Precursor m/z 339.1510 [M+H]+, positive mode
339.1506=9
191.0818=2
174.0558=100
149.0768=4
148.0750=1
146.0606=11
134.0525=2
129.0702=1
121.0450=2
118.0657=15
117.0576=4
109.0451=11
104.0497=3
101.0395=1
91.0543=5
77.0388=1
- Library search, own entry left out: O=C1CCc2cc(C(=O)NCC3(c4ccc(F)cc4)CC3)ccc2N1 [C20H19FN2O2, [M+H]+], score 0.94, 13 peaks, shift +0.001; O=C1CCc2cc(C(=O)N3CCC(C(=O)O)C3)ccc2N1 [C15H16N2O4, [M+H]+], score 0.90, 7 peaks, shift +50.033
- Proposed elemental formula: C20H19FN2O2
- Double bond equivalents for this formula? 12
- Connectivity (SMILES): O=C1CCc2cc(C(=O)NCC3(c4cccc(F)c4)CC3)ccc2N1
- Instrument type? Bruker timsTOF Pro 2
- CE: 20/40/60 eV combined
- Collision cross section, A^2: 185.2
